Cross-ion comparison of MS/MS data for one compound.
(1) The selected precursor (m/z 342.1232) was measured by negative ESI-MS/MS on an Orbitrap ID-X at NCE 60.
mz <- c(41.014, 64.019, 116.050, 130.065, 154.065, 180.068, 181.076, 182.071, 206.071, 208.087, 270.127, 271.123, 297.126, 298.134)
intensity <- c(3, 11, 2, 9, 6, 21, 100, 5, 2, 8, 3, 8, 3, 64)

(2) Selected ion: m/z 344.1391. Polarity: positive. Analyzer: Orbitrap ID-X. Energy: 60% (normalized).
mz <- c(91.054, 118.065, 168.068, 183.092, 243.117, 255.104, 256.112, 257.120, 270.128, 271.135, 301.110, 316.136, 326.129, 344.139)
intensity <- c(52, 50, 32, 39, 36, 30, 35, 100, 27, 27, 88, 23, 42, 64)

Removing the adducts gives 343.1305 from 342.1232 as [M-H]-; 343.1318 from 344.1391 as [M+H]+.
Molecular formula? C21H17N3O2
Q: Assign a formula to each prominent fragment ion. from the [M+H]+ precursor, 326.129 C21H16N3O+; 91.054 C7H7+
Inferred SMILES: [nH]1nc2nc(-c3ccc(C)cc3)cc(C(=O)O)c2c1-c1ccc(C)cc1
